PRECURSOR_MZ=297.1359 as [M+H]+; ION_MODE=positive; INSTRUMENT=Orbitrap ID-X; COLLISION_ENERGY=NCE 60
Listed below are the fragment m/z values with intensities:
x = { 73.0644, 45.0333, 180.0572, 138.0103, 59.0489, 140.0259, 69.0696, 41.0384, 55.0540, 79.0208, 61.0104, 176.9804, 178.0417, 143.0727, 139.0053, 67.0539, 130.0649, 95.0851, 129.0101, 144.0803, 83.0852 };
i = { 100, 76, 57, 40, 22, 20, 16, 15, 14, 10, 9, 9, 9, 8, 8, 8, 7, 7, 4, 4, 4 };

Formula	C15H21ClN2O2
Smiles	COCC(C)C(=O)NC1CCN(c2ccc(Cl)cc2)C1
